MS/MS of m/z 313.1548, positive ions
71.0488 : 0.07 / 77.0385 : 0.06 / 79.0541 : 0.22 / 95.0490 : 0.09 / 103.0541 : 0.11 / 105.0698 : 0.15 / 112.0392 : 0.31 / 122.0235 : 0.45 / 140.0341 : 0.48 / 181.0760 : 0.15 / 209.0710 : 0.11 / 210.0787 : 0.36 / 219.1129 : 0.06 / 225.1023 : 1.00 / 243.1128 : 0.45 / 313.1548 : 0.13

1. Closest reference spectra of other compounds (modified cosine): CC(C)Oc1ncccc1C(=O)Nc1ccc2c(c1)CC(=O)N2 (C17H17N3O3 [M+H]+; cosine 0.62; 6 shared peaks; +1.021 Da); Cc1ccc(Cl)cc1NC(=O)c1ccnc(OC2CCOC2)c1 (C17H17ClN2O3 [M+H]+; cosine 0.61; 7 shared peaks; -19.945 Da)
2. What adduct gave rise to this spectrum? [M+H]+
3. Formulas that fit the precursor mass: C18H20N2O3 (+0.4 ppm), C11H26ClN4O2P (-2.1 ppm), C12H26Cl2N4O (-2.7 ppm), C12H21N6O2P (+3.7 ppm), C13H29ClN2S2 (+4.7 ppm); 19 CHNOPSFCl formulas within 5 ppm
4. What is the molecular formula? C18H20N2O3
5. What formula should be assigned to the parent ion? C18H21N2O3+
6. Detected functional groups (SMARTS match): amide; benzene ring; pyridine
7. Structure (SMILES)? c1(OC2CCOC2)ncccc1C(=O)Nc1ccc(C)c(C)c1
8. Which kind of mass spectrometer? Orbitrap ID-X, MSn scans merged into one pseudo-MS2
9. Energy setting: stepped or merged NCE 15/20/30/40/45/60
